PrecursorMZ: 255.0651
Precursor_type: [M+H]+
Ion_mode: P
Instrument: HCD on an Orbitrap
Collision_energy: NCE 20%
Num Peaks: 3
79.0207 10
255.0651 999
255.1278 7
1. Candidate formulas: C7H11F5O4 (+0.3 ppm), C15H10O4 (-0.3 ppm), C10H11ClN4O2 (+3.0 ppm), C8H16ClN2O3P (-3.5 ppm), C9H16Cl2N2O2 (-4.2 ppm); 16 CHNOPSFCl formulas within 5 ppm
2. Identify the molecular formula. C15H10O4
